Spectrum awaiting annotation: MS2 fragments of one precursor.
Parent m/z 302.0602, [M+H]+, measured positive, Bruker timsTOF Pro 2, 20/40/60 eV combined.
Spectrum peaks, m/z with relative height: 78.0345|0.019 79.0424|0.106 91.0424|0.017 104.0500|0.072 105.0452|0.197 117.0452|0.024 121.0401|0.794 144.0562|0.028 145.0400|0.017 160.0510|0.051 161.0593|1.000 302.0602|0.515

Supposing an [M+H]+ ion, M works out to 302.0602 - 1.0073 = 301.0529 Da.
Formula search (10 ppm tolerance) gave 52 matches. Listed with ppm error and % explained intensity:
C14H9ClFN5 -0.4 ppm, 100%
C12H5F2N7O +1.9 ppm, 100%
C14H11N3O3S +2.7 ppm, 100%
C10H11N3O8 -5.6 ppm, 100%
Equally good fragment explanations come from C14H11N3O3S and C10H11N3O8. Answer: C14H11N3O3S, with +2.7 ppm error and RDBE 11.
Diagnostic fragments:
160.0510 C8H6N3O+, loss of C6H6O2S
79.0424 C5H5N+, loss of C9H7N2O3S
Proposed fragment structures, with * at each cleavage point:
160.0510 *Nc1cc(-c2cccnc2)on1
79.0424 *c1cccnc1
The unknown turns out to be N-[5-(pyridin-3-yl)-1,2-oxazol-3-yl]benzenesulfonamide; its formula is C14H11N3O3S and its SMILES is O=S(=O)(Nc1cc(-c2cccnc2)on1)c1ccccc1.
